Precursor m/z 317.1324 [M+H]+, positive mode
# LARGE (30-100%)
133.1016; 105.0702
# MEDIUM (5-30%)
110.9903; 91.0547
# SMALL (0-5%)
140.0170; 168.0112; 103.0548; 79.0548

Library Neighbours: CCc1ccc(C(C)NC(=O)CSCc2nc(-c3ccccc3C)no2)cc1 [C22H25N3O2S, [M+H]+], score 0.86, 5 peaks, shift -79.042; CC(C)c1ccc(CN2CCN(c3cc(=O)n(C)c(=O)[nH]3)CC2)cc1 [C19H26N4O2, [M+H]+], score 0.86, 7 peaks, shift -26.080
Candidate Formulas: C12H23F2O5P (0.0 ppm), C17H20N2O2S (+1.8 ppm), C12H20F4N2OS (+5.9 ppm), C17H17FN2O3 (+8.9 ppm), C10H25N2O5PS (+9.3 ppm); 52 CHNOPSFCl formulas within 10 ppm
Formula: C17H20N2O2S
Fragments: 133.1016 C10H13+, 110.9903 C5H3OS+, 105.0702 C8H9+
Smiles: CCc1ccc(C(C)NC(=O)CNC(=O)c2cccs2)cc1
Instrument: Bruker timsTOF Pro 2
Collision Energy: 40 eV
Ccs: 184.0
